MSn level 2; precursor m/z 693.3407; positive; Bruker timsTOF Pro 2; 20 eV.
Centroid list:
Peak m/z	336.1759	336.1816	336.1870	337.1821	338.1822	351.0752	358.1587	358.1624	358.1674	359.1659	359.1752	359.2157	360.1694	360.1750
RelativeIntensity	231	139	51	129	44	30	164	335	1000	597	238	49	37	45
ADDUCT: [2M+Na]+
FORMULA: C19H21N5O
